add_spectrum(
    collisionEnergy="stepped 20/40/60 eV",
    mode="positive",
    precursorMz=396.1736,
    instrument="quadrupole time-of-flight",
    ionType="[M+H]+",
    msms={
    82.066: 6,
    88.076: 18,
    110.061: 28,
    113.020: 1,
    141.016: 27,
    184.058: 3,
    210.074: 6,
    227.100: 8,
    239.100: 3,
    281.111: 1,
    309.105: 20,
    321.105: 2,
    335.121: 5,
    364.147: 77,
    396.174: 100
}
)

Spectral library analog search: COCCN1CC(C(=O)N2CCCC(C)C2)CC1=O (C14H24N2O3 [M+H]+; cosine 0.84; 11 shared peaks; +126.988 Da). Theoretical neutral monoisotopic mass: 395.1657. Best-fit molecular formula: C19H23F2N3O4. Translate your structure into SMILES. COCCN1CC(C(=O)N2CCN(C(=O)c3c(F)cccc3F)CC2)CC1=O.
